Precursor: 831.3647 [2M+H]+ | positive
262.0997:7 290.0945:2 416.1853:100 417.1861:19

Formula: C21H26ClN5O2
Fragments: 262.0997 C15H17ClNO+
Rdbe: 11
Smiles: CCn1cnnc1CNC(=O)C1CC2CCCCC2N1C(=O)c1cccc(Cl)c1
Instrument: Bruker timsTOF Pro 2
Collision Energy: 40 eV
Ccs: 283.6
